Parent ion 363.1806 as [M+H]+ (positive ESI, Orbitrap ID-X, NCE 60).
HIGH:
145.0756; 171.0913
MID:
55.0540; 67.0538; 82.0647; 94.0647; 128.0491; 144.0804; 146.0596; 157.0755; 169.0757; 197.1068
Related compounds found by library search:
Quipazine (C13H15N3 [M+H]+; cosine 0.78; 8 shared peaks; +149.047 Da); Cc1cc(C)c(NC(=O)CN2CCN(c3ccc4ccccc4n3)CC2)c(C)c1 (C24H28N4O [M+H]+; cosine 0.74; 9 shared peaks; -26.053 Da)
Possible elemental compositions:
C11H28FN4O6P (+0.8 ppm), C21H22N4O2 (-2.6 ppm), C13H24ClFN8O (-3.4 ppm); 34 CHNOPSFCl formulas within 5 ppm
Suggest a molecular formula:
C21H22N4O2
Which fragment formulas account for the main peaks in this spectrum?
171.0913 C11H11N2+; 157.0755 C10H9N2+; 145.0756 C9H9N2+
Detected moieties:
amide; benzene ring; pyridine; piperazine
Proposed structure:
O=C(c1onc2c1CCCC2)N1CCN(c2ccc3ccccc3n2)CC1
